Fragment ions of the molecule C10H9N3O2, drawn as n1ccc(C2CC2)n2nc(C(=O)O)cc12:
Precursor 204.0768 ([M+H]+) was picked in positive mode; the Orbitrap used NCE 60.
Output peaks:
65.038 [88.3%] 67.054 [13.9%] 77.038 [16.3%] 91.041 [68.7%] 92.049 [24.1%] 93.057 [16.5%] 95.049 [39.1%] 104.049 [88.6%] 105.045 [25.1%] 118.052 [34.9%] 131.060 [100.0%] 157.064 [16.5%]
